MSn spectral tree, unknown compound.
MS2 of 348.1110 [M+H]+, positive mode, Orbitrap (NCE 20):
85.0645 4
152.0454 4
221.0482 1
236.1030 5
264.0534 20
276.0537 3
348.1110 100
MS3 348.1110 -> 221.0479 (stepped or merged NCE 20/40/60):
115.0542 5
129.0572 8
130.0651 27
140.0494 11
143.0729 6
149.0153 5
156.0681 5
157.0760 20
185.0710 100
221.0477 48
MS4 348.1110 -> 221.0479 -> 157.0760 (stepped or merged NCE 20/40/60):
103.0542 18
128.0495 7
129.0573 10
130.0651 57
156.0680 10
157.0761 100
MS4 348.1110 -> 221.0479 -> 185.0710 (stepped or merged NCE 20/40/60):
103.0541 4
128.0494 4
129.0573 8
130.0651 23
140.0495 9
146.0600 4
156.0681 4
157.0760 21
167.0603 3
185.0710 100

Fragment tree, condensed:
C17H19ClN3O3+ -(C6H9NO2)-> C11H10ClN2O+ -(CHClO)-> C10H9N2+
C17H19ClN3O3+ -(C6H9NO2)-> C11H10ClN2O+ -(ClH)-> C11H9N2O+
Question: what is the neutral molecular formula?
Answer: C17H18ClN3O3
Question: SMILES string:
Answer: O=C1NC2=C(C(=O)N(CC3CCCO3)C2)C(c2ccccc2Cl)N1
